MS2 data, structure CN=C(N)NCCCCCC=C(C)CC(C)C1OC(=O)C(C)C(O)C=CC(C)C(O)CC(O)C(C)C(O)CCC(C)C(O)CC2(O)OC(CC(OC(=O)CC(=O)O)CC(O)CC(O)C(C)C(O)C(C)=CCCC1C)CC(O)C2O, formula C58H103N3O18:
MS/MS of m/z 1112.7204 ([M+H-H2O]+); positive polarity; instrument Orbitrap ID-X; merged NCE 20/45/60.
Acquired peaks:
strong (>30%): 374.3532
medium (5-30%): 67.0540 81.0696 93.0695 95.0853 100.0866 107.0854 109.1008 196.1806
